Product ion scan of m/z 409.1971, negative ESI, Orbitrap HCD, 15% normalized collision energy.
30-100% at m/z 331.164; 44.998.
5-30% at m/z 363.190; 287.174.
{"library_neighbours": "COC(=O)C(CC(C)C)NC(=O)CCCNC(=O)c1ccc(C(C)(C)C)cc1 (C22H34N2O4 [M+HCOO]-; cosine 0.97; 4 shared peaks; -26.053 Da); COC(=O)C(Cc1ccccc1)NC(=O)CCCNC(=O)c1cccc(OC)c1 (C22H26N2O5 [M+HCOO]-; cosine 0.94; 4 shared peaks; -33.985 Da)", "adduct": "[M+HCOO]-", "neutral_mass": "364.1998", "candidate_formulas": "C12H25FN8O4 (+1.7 ppm), C19H28N2O5 (-2.5 ppm), C17H27F3N2O3 (+4.2 ppm); 21 CHNOPSFCl formulas within 5 ppm", "formula": "C19H28N2O5", "smiles": "COC(=O)C(CC(C)C)NC(=O)CCCNC(=O)c1ccc(OC)cc1"}
